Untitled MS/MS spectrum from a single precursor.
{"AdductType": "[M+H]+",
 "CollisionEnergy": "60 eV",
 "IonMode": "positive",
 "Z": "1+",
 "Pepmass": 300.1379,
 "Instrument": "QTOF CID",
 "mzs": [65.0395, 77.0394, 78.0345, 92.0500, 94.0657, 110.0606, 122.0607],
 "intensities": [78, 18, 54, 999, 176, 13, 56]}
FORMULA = C13H21N3O3S
NAME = N-ethyl-1-[(2-methoxypyridin-3-yl)methyl]pyrrolidine-3-sulfonamide
SMILES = S(=O)(=O)(NCC)C1CCN(Cc2cccnc2OC)C1
